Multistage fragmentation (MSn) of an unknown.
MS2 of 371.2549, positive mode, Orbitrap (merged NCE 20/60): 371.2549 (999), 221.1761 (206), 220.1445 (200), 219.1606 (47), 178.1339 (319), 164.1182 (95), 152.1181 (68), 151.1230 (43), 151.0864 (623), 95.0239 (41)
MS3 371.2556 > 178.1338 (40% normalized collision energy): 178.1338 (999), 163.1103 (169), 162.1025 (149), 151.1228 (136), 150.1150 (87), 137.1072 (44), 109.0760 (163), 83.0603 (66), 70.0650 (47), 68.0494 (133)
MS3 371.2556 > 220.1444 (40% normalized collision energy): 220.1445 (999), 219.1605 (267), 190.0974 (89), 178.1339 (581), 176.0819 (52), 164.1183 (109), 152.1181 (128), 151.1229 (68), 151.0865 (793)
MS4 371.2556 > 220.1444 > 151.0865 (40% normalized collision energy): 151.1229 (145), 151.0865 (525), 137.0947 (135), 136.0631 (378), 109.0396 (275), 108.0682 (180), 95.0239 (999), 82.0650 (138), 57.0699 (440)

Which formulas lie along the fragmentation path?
C20H31N6O+ -(C10H15N3O)-> C10H16N3+
C20H31N6O+ -(C8H13N3)-> C12H18N3O+ -(C4H7N)-> C8H11N2O+
ADDUCT	[M+H]+
FORMULA	C20H30N6O
SMILES	Cc1cc(N2CCN(C(=O)c3cn[nH]c3C(C)(C)C)CC2)nc(C(C)C)n1
NAME	4-[4-(3-tert-butyl-1H-pyrazole-4-carbonyl)piperazin-1-yl]-6-methyl-2-(propan-2-yl)pyrimidine
